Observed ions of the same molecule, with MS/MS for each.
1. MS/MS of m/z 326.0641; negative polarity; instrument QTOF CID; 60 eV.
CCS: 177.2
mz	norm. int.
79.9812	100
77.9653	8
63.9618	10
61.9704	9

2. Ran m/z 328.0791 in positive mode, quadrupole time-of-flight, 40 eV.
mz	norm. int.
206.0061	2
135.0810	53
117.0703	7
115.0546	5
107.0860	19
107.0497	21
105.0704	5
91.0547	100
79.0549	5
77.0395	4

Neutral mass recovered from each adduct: 327.0714 from 326.0641 as [M-H]-, 327.0718 from 328.0791 as [M+H]+.
1. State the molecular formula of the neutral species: C13H17N3O3S2
2. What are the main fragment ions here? from the [M+H]+ precursor, 135.0810 C9H11O+; 117.0703 C9H9+; 107.0860 C8H11+; 107.0497 C7H7O+; 91.0547 C7H7+
3. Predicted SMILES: CCOc1ccccc1CNc1nc(C)c(S(N)(=O)=O)s1
